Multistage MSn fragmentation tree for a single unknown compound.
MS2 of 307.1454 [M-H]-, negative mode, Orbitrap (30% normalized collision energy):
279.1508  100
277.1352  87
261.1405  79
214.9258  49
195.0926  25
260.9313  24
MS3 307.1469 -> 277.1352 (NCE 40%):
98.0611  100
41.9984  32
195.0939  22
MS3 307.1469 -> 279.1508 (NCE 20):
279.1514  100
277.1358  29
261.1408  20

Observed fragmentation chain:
C16H20FN2O3- -(CH2O)-> C15H18FN2O2-
C16H20FN2O3- -(CO)-> C15H20FN2O2-
1. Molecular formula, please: C16H21FN2O3
2. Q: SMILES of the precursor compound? Cc1ccc(CNC(=O)CN2CCCCC(O)C2=O)cc1F
